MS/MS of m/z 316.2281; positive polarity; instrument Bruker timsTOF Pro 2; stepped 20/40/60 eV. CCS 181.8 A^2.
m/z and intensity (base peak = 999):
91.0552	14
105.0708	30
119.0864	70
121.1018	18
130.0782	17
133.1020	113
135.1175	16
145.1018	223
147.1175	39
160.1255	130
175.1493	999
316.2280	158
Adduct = [M+H]+
Formula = C20H29NO2
Groups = carboxylic acid, tertiary amine, benzene ring, pyrrolidine
Smiles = Cc1cc(C(C)(C)C)cc(C)c1CN1C2CCC1C(C(=O)O)C2
